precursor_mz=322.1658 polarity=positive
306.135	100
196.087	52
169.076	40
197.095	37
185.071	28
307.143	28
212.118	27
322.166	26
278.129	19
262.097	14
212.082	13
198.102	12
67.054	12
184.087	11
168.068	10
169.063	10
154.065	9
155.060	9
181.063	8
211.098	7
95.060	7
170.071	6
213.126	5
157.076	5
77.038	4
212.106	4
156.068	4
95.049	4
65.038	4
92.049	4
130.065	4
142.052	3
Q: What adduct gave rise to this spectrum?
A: [M+H]+
Q: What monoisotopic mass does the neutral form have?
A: 321.1590
Q: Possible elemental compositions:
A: C10H20F5N5O (-0.9 ppm), C18H19N5O (-1.4 ppm), C17H23NO5 (+2.8 ppm), C15H25F2NO2S (+3.5 ppm); 12 CHNOPSFCl formulas within 5 ppm
Q: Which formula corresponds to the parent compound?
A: C18H19N5O
Q: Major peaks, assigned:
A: 306.135 C17H16N5O+; 196.087 C12H10N3+; 169.076 C11H9N2+
Q: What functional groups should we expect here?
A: aniline nitrogen, benzene ring, pyrimidine
Q: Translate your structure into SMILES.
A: c1cc(Oc2ccc(C)nn2)ccc1Nc1cc(C(C)C)ncn1
Q: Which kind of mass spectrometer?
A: Orbitrap ID-X, MSn scans merged into one pseudo-MS2
Q: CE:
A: stepped or merged NCE 20/40/45/60
